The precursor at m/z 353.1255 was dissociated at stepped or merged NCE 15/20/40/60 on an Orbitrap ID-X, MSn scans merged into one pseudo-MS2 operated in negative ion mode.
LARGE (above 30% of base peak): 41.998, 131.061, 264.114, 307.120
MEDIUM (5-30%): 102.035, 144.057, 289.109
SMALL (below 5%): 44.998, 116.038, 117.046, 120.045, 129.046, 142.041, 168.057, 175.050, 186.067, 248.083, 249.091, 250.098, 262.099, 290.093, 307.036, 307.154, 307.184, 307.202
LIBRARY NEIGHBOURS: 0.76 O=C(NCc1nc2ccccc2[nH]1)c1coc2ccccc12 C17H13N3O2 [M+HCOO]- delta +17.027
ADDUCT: [M+HCOO]-
CANDIDATE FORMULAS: C17H16N4O2 (-0.1 ppm), C12H17ClN8 (+2.7 ppm), C12H16F4N4O (+4.1 ppm), C10H13FN10O (+4.9 ppm); 20 CHNOPSFCl formulas within 5 ppm
FORMULA: C17H16N4O2
FRAGMENTS: 307.120 C17H15N4O2-; 289.109 C17H13N4O-; 264.114 C16H14N3O-; 131.061 C8H7N2-; 41.998 CNO-
NEUTRAL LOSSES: CH2O2 (formic acid from the adduct) to 307.120
SMILES: n1(CC(N)=O)c(CNC(=O)c2ccccc2)nc2ccccc21
